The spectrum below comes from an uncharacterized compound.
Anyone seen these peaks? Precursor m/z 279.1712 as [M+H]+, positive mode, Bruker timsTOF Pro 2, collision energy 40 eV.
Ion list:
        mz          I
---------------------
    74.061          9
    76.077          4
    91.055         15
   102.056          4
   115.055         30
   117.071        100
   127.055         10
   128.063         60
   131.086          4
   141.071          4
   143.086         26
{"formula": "C15H22N2O3", "groups": "alcohol, urea, benzene ring", "smiles": "CN(CCO)C(=O)NC1CCOC(c2ccccc2)C1"}
